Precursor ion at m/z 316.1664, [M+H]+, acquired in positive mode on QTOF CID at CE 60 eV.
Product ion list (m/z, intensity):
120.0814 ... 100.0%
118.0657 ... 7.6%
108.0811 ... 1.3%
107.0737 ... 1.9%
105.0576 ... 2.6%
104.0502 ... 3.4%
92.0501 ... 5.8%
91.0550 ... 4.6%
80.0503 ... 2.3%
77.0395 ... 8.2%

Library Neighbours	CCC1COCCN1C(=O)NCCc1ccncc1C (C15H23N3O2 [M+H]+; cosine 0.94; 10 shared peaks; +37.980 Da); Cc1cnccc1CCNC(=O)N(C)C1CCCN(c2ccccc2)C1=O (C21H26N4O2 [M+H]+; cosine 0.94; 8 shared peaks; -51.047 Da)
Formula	C17H21N3O3
Precursor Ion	C17H22N3O3+
Fragments	120.0814 C8H10N+; 118.0657 C8H8N+; 77.0395 C6H5+
Groups	urea; pyridine; morpholine; furan
Smiles	Cc1cnccc1CCNC(=O)N1CCOC(c2ccco2)C1
